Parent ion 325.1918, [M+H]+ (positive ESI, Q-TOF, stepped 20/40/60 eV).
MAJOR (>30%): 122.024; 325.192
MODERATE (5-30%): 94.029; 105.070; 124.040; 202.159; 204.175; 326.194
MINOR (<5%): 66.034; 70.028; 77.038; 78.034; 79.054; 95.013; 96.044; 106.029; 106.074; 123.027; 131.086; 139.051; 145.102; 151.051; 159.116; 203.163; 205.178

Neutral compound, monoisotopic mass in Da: 324.1838
Proposed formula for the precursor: C20H25N2O2+
Which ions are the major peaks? 204.175 C14H22N+; 202.159 C14H20N+; 131.086 C10H11+; 124.040 C6H6NO2+; 122.024 C6H4NO2+; 105.070 C8H9+; 94.029 C5H4NO+
Label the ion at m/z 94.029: C5H4NO+
Determine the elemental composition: C20H24N2O2
Candidate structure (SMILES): Cc1ccc(CCC2CCN(C(=O)c3ccc(O)nc3)CC2)cc1
